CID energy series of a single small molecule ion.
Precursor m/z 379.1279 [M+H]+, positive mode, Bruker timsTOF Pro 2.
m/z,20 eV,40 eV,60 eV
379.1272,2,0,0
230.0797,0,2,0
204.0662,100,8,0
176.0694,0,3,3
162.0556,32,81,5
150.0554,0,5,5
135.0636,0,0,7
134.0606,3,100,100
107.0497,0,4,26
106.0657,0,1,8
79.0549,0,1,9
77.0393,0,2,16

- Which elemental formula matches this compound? C19H17F3N2O3
- Predicted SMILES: O=C(CCN1C(=O)COc2ccccc21)N(CC(F)(F)F)c1ccccc1
